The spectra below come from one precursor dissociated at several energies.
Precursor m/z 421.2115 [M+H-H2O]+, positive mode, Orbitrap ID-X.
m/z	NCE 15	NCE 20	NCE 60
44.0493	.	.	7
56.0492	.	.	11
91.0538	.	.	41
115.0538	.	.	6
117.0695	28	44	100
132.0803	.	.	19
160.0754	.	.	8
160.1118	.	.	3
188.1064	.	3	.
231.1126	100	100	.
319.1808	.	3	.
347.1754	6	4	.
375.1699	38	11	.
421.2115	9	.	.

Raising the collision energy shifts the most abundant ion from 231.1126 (C13H15N2O2+) to 117.0695 (C9H9+).
1. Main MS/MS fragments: 375.1699 C23H23N2O3+, 231.1126 C13H15N2O2+, 132.0803 C9H10N+, 117.0695 C9H9+, 91.0538 C7H7+, 56.0492 C3H6N+
2. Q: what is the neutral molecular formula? C25H30N2O5
3. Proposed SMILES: CCOC(=O)C(CCc1ccccc1)NC(C)C(=O)N1Cc2ccccc2CC1C(=O)O
4. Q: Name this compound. quinapril
